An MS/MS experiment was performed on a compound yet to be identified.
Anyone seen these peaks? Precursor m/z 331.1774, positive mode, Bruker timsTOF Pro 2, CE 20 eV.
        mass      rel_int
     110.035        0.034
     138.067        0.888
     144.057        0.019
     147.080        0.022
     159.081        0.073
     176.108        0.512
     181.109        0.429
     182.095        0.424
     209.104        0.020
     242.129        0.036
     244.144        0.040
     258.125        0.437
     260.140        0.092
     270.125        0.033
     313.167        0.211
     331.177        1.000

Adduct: [M+H]+
Formula: C17H22N4O3
Smiles: CCn1nc(C)c(C(=O)N2CCOC(c3cccc(OC)c3)C2)n1
Name: 4-(2-ethyl-5-methyl-2H-1,2,3-triazole-4-carbonyl)-2-(3-methoxyphenyl)morpholine
